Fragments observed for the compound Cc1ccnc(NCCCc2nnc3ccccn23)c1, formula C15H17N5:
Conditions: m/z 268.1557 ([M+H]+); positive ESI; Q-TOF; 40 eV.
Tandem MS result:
93.045 17 C5H5N2+
93.058 2 C6H7N+
121.077 4 C7H9N2+
122.084 4 C7H10N2+
132.056 12 C7H6N3+
160.088 100 C9H10N3+
174.103 5
